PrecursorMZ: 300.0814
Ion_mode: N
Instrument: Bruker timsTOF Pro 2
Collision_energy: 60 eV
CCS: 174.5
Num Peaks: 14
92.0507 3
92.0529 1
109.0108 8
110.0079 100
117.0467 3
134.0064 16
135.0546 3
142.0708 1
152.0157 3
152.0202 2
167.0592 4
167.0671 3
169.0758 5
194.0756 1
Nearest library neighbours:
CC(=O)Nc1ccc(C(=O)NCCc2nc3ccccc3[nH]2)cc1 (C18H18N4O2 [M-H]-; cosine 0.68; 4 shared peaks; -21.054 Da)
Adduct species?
[M-H]-
Neutral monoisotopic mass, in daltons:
301.0885
Possible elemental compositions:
C15H15N3O2S (+0.6 ppm), C10H18F3N3S2 (-2.5 ppm), C20H12FNO (-5.4 ppm); 44 CHNOPSFCl formulas within 10 ppm
Give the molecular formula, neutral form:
C15H15N3O2S
Write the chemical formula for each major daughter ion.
135.0546 C7H7N2O-; 134.0064 C7H4NS-; 110.0079 C5H4NS-; 109.0108 C6H5S-
Compound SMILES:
c1cccc(SC(C)C(=O)Nc2ccc(C(N)=O)cc2)n1
